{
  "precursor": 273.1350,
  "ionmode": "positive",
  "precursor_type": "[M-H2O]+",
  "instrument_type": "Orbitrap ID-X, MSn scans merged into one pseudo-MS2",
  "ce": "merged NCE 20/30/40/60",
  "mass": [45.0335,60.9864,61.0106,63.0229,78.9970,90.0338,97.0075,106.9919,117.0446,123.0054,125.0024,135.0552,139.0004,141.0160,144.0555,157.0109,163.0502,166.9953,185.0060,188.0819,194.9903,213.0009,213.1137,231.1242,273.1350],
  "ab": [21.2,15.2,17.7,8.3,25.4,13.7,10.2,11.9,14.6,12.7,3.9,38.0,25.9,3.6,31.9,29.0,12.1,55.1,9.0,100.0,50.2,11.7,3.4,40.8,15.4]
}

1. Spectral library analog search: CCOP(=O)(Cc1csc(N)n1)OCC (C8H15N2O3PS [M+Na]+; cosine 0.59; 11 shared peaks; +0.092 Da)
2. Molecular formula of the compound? C16H21NO4
